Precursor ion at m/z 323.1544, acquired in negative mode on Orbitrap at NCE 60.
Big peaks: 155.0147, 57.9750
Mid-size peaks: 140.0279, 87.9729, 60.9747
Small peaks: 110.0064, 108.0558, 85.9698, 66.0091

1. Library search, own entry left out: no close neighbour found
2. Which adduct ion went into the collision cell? [M-H]-
3. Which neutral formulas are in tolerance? C15H24N4O2S (-1.0 ppm), C13H18F2N8 (-1.8 ppm), C16H30Cl2O2 (-1.9 ppm), C23H20N2 (-3.0 ppm), C17H25ClN2O2 (+3.8 ppm); 14 CHNOPSFCl formulas within 5 ppm
4. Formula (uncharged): C15H24N4O2S
5. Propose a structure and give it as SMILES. C1(C)C(C)CCCC1NC(=O)C[S+]([O-])c1n[nH]c(C2CC2)n1
6. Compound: 2-[(5-cyclopropyl-1H-1,2,4-triazol-3-yl)sulfinyl]-N-(2,3-dimethylcyclohexyl)acetamide
